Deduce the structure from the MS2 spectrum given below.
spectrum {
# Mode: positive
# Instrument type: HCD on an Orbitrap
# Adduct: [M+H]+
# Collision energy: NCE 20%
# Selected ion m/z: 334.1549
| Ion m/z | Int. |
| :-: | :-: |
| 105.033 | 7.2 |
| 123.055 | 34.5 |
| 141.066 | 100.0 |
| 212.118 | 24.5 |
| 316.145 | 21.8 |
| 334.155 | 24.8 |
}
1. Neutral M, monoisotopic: 333.1477
2. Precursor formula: C20H20N3O2+
3. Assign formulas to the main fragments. 316.145 C20H18N3O+, 212.118 C13H14N3+, 123.055 C6H7N2O+, 105.033 C7H5O+
4. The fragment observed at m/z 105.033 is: C7H5O+
5. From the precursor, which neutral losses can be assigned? H2O (water) to 316.145
6. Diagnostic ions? 105.033 = benzoyl
7. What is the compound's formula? C20H19N3O2
8. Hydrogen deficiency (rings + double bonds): 13
9. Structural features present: amide; ketone; benzene ring; pyrazole
10. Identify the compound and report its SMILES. Cc1ccc(NC(=O)c2cc(C)n(C)n2)c(C(=O)c2ccccc2)c1
